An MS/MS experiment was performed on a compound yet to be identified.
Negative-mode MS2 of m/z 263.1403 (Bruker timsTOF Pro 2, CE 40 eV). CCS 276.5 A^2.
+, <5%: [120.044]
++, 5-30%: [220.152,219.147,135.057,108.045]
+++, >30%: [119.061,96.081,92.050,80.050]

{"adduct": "[M-H]-", "formula": "C14H20N2O3", "smiles": "Cc1cccc(C(=O)NC(CC(C)(C)C)C(=O)O)n1"}
